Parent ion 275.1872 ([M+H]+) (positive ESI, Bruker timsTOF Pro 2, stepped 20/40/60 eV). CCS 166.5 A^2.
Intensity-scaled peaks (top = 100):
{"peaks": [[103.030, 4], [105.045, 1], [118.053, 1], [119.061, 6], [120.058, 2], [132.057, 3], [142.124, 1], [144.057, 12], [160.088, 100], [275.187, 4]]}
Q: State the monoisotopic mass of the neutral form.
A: 274.1794
Q: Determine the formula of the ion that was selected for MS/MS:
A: C15H23N4O+
Q: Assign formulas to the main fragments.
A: 160.088 C9H10N3+; 144.057 C8H6N3+; 119.061 C7H7N2+; 103.030 C6H3N2+
Q: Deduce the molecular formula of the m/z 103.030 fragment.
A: C6H3N2+
Q: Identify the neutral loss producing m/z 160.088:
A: C6H13NO
Q: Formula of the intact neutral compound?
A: C15H22N4O
Q: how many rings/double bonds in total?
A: 7
Q: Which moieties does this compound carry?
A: tertiary amine, aniline nitrogen, nitrile, pyridine, morpholine
Q: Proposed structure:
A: CN(CCN1CCOC(C)(C)C1)c1ccc(C#N)cn1
